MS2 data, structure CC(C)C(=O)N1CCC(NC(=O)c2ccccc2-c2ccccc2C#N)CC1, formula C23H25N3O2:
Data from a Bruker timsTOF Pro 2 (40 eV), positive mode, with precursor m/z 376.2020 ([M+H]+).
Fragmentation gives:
over 30% at m/z 206.0608 [C14H8NO+].
5 to 30% at m/z 84.0812 [C5H10N+], 178.0659 [C13H8N+].
up to 5% at m/z 151.0547 [C12H7+].
